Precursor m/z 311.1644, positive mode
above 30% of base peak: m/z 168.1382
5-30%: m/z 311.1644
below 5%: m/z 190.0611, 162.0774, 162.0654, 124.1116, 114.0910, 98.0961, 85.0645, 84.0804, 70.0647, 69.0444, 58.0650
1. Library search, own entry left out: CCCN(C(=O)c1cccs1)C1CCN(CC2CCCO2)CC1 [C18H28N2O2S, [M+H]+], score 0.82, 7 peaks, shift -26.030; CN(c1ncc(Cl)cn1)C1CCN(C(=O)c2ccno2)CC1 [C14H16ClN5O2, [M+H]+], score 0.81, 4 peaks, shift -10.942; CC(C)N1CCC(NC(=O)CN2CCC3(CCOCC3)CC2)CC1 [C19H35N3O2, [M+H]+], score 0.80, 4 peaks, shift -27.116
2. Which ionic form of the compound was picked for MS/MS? [M+H]+
3. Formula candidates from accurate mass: C13H22N6OS (-1.5 ppm), C15H25F3OS (-2.2 ppm), C15H23ClN4O (+3.5 ppm); 14 CHNOPSFCl formulas within 5 ppm
4. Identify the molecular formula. C15H23ClN4O
5. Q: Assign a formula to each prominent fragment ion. 168.1382 C10H18NO+; 124.1116 C8H14N+; 114.0910 C6H12NO+
6. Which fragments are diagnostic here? 84.0804 = tetrahydropyridinium (piperidine type)
7. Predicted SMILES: CN(c1ncc(Cl)cn1)C1CCN(CC2CCCO2)CC1
8. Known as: 5-chloro-N-methyl-N-{1-[(oxolan-2-yl)methyl]piperidin-4-yl}pyrimidin-2-amine
9. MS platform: Orbitrap ID-X
10. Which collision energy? NCE 30%
